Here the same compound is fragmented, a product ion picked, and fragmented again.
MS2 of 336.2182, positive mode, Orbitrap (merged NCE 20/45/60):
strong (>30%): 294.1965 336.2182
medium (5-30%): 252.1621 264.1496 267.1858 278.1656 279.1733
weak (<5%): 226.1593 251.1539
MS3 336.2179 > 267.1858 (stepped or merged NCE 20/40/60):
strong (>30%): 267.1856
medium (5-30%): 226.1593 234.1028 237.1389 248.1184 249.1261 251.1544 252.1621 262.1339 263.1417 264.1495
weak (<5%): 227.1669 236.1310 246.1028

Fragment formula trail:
C20H26N5+ -(C2H3N3)-> C18H23N2+
Adduct	[M+H]+
Formula	C20H25N5
Smiles	CC(C)(C)c1ccnc(-c2cc(C(C)(C)C)cc(C(N)=NC#N)n2)c1
